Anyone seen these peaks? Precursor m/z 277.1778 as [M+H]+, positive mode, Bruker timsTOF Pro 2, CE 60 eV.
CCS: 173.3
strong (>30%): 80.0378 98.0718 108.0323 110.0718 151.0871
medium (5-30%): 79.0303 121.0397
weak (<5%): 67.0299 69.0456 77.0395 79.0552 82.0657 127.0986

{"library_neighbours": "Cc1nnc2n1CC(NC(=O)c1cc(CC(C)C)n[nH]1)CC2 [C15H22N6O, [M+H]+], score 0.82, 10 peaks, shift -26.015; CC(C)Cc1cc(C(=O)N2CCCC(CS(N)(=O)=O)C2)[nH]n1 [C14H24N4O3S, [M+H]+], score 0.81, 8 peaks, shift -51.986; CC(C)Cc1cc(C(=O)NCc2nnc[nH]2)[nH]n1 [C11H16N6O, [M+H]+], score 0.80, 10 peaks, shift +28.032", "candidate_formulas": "C13H20N6O (+2.4 ppm), C15H26F2S (-6.5 ppm), C12H24N2O5 (+7.2 ppm), C15H29ClS (+9.7 ppm); 13 CHNOPSFCl formulas within 10 ppm", "formula": "C13H20N6O", "fragments": "151.0871 C8H11N2O+, 110.0718 C5H8N3+, 98.0718 C4H8N3+, 80.0378 C4H4N2+, 79.0303 C4H3N2+", "smiles": "Cc1nnc(CNC(=O)c2cc(CC(C)C)n[nH]2)n1C", "name": "N-[(4,5-dimethyl-4H-1,2,4-triazol-3-yl)methyl]-3-(2-methylpropyl)-1H-pyrazole-5-carboxamide"}
